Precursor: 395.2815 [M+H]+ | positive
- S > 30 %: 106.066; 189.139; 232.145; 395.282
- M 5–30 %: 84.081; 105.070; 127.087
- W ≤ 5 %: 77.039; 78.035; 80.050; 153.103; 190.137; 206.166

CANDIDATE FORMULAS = C24H34N4O (+2.4 ppm), C20H42O5S (-2.7 ppm), C18H36F2N4O3 (-3.4 ppm), C19H40FN2O3P (-4.7 ppm); 29 CHNOPSFCl formulas within 10 ppm
FORMULA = C24H34N4O
SMILES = Cc1cccc(C(C)(C)CNC(=O)NC2CCN(C(C)c3ccncc3)CC2)c1
NAME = 1-[2-methyl-2-(3-methylphenyl)propyl]-3-{1-[1-(pyridin-4-yl)ethyl]piperidin-4-yl}urea
INSTRUMENT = Bruker timsTOF Pro 2
COLLISION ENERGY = 20/40/60 eV combined
CCS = 199.7
